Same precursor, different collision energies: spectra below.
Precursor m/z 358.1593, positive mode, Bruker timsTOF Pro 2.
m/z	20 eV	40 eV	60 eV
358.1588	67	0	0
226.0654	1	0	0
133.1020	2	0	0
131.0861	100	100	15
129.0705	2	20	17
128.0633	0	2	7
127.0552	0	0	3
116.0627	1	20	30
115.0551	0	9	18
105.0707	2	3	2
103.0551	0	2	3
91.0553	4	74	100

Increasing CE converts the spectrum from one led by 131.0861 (C10H11+) to one led by 91.0553 (C7H7+).
{"adduct": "[M+H]+", "fragments": "131.0861 C10H11+; 129.0705 C10H9+; 116.0627 C9H8+; 115.0551 C9H7+; 91.0553 C7H7+", "formula": "C19H23N3O2S", "smiles": "O=S(=O)(c1cccnc1)N1CCN(Cc2ccccc2C2CC2)CC1"}
